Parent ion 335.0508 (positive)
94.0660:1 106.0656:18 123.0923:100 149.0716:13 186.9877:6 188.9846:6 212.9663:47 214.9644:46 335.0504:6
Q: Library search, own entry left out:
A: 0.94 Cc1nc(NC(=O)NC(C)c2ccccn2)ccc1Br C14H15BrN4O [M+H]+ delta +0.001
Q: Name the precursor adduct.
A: [M+H]+
Q: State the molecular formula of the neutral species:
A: C14H15BrN4O
Q: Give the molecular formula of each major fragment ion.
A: 212.9663 C7H6BrN2O+, 186.9877 C6H8BrN2+, 149.0716 C8H9N2O+, 123.0923 C7H11N2+, 106.0656 C7H8N+
Q: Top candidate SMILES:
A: Cc1nc(NC(=O)NCCc2ccccn2)ccc1Br
Q: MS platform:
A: Bruker timsTOF Pro 2
Q: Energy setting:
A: 20 eV
Q: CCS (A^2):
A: 168.6
